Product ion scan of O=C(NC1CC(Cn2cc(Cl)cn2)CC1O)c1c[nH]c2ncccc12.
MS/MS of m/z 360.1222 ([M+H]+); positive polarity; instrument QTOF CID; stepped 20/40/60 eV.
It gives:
#mass/charge;I(rel);Annotation
360.1228;0.06;C17H19ClN5O2+
342.1129;0.71;C17H17ClN5O+
216.0904;0.05;C9H15ClN3O+
198.0798;0.02;C9H13ClN3+
181.0534;0.21;C9H10ClN2+
162.0667;0.07;C8H8N3O+
145.0405;1.00;C8H5N2O+
119.0613;0.06;C7H7N2+
117.0454;0.10;C7H5N2+
114.0917;0.02;C6H12NO+
103.0067;0.08;C3H4ClN2+
96.0815;0.03;C6H10N+
90.0351;0.02;C6H4N+
79.0554;0.21;C6H7+
77.0399;0.11;C6H5+
CCS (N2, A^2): 185.8
